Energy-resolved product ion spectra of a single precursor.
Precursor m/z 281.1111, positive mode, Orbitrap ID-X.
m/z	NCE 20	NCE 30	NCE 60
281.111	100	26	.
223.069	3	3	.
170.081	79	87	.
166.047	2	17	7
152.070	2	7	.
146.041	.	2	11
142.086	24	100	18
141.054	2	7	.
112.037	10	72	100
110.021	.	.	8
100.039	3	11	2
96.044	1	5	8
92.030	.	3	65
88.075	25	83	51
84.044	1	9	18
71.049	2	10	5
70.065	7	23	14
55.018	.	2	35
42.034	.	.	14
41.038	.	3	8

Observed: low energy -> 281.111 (C11H16F3N2O3+) base peak; high energy -> 112.037 (C3H5F3N+) base peak.
- Which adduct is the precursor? [M+H]+
- Fragment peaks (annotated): 170.081 C8H12NO3+, 166.047 C6H7F3NO+, 146.041 C6H6F2NO+, 142.086 C7H12NO2+, 112.037 C3H5F3N+, 100.039 C4H6NO2+, 92.030 C3H4F2N+, 88.075 C4H10NO+
- Formula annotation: C11H15F3N2O3
- Elucidated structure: O=C1CC(C(=O)N2CC(CO)C2)CN1CC(F)(F)F
